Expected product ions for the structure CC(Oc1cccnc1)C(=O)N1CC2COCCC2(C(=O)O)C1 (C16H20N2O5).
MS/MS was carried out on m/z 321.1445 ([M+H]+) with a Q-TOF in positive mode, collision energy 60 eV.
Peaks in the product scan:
67.054	9	C5H7+
79.054	9	C6H7+
82.065	23	C5H8N+
95.050	13	C6H7O+
96.045	100	C5H6NO+
126.092	23	C7H12NO+
135.093	14	C8H11N2+
136.097	12
Collision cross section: 172.7
